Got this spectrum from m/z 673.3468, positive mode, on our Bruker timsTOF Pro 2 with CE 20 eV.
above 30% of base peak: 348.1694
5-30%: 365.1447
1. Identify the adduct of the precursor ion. [2M+Na]+
2. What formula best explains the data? C19H23N3O2
